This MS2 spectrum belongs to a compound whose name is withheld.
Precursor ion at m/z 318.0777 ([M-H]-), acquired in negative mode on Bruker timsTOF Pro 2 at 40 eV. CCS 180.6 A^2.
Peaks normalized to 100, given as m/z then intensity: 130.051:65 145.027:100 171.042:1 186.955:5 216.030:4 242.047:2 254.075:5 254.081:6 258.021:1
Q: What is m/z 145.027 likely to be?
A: C7H4F3-
Q: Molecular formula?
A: C14H16F3NO2S
Q: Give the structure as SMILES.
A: CS(=O)C1(CNC(=O)c2cccc(C(F)(F)F)c2)CCC1
